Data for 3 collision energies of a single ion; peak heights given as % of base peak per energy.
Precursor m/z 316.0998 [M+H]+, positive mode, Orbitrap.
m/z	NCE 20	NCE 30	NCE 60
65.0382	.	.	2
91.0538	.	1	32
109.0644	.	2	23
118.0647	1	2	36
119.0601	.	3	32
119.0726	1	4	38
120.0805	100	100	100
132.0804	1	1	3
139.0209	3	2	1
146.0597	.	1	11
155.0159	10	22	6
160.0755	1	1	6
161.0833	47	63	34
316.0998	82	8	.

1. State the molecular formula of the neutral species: C17H17NO3S
2. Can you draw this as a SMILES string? Cc1ccc(S(=O)(=O)CC(=O)N2CCc3ccccc32)cc1
